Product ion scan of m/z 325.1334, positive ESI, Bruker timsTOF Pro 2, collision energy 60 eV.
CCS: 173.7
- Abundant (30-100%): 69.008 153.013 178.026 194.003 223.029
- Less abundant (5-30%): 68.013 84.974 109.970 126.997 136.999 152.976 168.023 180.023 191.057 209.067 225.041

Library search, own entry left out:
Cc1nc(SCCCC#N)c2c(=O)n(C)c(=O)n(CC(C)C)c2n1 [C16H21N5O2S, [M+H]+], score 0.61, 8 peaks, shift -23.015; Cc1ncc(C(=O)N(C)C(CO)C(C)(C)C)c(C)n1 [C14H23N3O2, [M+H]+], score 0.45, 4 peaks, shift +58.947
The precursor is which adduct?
[M+H]+
Monoisotopic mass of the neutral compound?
324.1256
Which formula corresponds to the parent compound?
C14H20N4O3S
Determine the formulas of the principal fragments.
223.029 C8H7N4O2S+, 191.057 C8H7N4O2+
Proposed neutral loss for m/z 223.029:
C6H14O
In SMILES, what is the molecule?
Cc1nc(SCCO)c2c(=O)n(C)c(=O)n(CC(C)C)c2n1
